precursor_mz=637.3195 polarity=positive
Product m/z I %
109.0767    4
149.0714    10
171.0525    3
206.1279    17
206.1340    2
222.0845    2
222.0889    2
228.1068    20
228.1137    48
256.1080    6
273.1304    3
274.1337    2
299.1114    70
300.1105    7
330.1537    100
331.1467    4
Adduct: [2M+Na]+
Formula: C14H21N5O3
Smiles: CNC(=O)NC(=O)C(C)N(C)CC(=O)Nc1cccc(C)n1
Instrument: Bruker timsTOF Pro 2
Collision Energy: stepped 20/40/60 eV
Ccs: 240.6
